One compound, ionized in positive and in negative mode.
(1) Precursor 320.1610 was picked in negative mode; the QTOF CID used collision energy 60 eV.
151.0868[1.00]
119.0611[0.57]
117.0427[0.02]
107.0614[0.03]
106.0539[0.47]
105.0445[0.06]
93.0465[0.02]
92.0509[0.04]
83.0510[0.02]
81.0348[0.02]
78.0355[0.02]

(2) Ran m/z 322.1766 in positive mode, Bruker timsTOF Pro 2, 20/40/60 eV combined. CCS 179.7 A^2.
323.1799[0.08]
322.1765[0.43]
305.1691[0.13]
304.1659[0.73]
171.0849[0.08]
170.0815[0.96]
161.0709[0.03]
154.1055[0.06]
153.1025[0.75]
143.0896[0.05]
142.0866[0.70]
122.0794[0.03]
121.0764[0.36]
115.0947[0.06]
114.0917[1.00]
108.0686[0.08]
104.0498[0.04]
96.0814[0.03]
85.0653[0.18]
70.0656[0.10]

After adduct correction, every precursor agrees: 321.1683 from 320.1610 as [M-H]-, 321.1693 from 322.1766 as [M+H]+.
Best-fit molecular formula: C16H23N3O4
Give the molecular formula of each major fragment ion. from the [M+H]+ precursor, 304.1659 C16H22N3O3+; 170.0815 C8H12NO3+; 153.1025 C8H13N2O+; 142.0866 C7H12NO2+; 114.0917 C6H12NO+
Annotation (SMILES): COCCc1ccnc(NC(=O)CN2CCCCC(O)C2=O)c1
